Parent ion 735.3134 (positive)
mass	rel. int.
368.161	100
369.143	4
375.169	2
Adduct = [2M+H]+
Formula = C20H21N3O4
Precursor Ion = C40H43N6O8+
Fragments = 368.161 C20H22N3O4+
Instrument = Bruker timsTOF Pro 2
Collision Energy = 20 eV
